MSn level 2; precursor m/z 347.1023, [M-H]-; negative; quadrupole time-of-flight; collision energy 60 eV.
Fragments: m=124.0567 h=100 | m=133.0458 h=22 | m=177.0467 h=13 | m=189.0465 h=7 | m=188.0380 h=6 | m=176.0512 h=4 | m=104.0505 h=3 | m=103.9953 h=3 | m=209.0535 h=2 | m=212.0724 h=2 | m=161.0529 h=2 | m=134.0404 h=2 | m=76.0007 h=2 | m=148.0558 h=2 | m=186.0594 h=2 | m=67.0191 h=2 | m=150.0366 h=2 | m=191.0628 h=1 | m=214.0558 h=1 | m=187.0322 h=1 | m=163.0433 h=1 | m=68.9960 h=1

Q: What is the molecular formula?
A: C15H16F4N2O3
Q: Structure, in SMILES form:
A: O=C(NCC(F)(F)F)c1cc(F)c(C)c(NC(=O)C2CCCO2)c1
